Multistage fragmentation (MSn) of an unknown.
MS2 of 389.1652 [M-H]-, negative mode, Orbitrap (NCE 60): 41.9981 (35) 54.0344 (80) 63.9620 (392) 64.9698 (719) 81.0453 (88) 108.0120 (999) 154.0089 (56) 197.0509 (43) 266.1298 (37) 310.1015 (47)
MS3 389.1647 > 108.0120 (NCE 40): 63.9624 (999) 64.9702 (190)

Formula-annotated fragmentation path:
C19H25N4O3S- -(C17H19N3O)-> C2H6NO2S-
FORMULA: C19H26N4O3S
SMILES: CCNS(=O)(=O)c1ccc(C)c(C(=O)N2CCCCC2c2ccnn2C)c1
